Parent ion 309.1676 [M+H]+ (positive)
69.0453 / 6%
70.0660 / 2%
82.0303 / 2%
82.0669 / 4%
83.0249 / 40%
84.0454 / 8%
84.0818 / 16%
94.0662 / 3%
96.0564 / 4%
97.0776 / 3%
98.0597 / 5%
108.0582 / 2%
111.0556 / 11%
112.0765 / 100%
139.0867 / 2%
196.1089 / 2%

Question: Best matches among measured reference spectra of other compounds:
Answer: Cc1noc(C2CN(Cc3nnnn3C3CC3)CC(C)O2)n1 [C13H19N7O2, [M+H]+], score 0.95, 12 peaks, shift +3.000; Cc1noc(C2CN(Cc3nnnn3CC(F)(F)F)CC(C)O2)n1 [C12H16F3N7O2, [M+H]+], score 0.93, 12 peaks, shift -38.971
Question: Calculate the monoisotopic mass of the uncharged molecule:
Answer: 308.1597
Question: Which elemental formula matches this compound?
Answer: C13H20N6O3
Question: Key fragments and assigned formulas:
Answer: 112.0765 C6H10NO+; 111.0556 C5H7N2O+; 84.0818 C5H10N+; 84.0454 C4H6NO+; 83.0249 C3H3N2O+
Question: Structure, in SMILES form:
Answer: Cc1noc(C2CN(Cc3nc(N(C)C)no3)CC(C)O2)n1
Question: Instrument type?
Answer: Bruker timsTOF Pro 2
Question: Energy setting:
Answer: 60 eV
Question: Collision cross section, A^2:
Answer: 171.8
